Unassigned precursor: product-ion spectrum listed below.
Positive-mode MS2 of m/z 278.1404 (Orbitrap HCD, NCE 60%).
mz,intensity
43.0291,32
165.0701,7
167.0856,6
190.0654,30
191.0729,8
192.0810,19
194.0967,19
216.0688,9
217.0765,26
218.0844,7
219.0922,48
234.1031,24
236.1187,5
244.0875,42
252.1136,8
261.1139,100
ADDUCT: [M+H]+
NEUTRAL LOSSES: H3N (ammonia) to 261.1139
FORMULA: C16H15N5
NAME: dapi
SMILES: N=C(N)c1ccc(-c2cc3ccc(C(=N)N)cc3[nH]2)cc1
